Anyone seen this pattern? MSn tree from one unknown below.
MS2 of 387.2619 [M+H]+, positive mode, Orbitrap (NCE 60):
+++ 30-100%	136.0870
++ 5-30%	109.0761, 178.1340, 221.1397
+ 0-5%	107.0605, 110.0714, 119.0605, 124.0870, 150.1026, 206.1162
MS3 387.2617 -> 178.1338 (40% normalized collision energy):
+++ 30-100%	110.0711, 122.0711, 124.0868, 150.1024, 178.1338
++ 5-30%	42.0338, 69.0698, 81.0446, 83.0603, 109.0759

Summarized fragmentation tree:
C19H31N8O+ -(C9H15N5O)-> C10H16N3+
1. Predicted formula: C19H30N8O
2. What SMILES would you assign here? Cc1cc(N2CCCC(NC(=O)N(C)Cc3cnc(N(C)C)nc3)C2)n(C)n1
